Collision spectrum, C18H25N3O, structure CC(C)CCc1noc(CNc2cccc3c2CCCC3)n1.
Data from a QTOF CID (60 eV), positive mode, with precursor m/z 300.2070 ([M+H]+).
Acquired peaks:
(145.0889,100) "C10H11N+", (144.0811,100) "C10H10N+", (130.0655,61) "C9H8N+", (118.0659,24) "C8H8N+", (160.1128,19) "C11H14N+", (91.0543,12) "C7H7+", (143.0736,9) "C10H9N+", (132.0810,7) "C9H10N+", (128.0623,7) "C10H8+", (115.0553,5) "C9H7+", (159.1037,4) "C11H13N+", (129.0688,4) "C10H9+"
Collision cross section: 182.9
